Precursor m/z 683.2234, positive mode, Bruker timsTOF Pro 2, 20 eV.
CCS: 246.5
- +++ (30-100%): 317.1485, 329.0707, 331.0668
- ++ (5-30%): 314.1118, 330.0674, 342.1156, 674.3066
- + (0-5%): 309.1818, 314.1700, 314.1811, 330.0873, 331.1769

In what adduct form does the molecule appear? [2M+H]+. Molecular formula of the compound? C17H13F2N5O. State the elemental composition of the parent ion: C34H27F4N10O2+.
